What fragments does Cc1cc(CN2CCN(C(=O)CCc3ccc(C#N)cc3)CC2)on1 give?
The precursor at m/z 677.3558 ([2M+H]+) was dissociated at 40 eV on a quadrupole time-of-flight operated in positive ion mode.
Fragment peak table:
#1 339.182=100
#2 182.130=33
#3 256.146=19
Ion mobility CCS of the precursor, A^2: 248.1
